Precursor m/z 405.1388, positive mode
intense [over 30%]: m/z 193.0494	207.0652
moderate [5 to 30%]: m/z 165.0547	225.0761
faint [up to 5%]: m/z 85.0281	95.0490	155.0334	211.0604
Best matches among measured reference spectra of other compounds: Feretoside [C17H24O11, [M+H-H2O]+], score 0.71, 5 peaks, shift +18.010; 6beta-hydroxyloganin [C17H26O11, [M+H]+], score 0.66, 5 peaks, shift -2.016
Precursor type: [M+H]+
Chemical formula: C17H24O11
Assign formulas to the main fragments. 225.0761 C11H13O5+, 207.0652 C11H11O4+, 193.0494 C10H9O4+, 165.0547 C9H9O3+, 85.0281 C4H5O2+
Classification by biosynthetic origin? Terpenoids; Monoterpenoids
Identify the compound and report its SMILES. COC(=O)C1=COC(OC2OC(CO)C(O)C(O)C2O)C2C(C)CC(=O)C12O
Compound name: Hastatoside
Organisms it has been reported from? Verbena officinalis, Penstemon secundiflorus and 4 more
Instrument: Orbitrap ID-X
Collision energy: NCE 30
